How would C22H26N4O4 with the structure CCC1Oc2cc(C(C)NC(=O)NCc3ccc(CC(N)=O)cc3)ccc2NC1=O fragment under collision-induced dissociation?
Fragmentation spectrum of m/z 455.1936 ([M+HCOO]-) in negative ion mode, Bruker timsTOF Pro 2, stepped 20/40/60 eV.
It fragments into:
134.0597 (5, C8H8NO-), 144.0446 (3, C9H6NO-), 151.0867 (4, C8H11N2O-), 174.0926 (6, C11H12NO-), 191.1189 (4, C11H15N2O-), 202.0875 (11, C12H12NO2-), 219.1148 (17, C12H15N2O2-), 262.1196 (13, C13H16N3O3-), 348.1735 (3, C21H22N3O2-), 366.1837 (28, C21H24N3O3-), 392.1635 (10, C22H22N3O4-), 409.1887 (100, C22H25N4O4-)
